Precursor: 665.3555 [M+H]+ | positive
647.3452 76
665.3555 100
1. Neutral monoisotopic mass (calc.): 664.3486
2. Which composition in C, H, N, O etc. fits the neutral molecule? C37H44N8O4
3. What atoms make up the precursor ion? C37H45N8O4+
4. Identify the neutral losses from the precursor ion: H2O (water) to 647.3452
5. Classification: Organoheterocyclic compounds > Diazinanes > Piperazines
6. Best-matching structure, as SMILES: CC1CN(C2COC2)CCN1c1ccc(Nc2cc(-c3ccnc(N4CCn5c(cc6c5CC(C)(C)C6)C4=O)c3CO)cn(C)c2=O)nc1
7. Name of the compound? Fenebrutinib
8. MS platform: Orbitrap ID-X
9. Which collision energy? 20% (normalized)
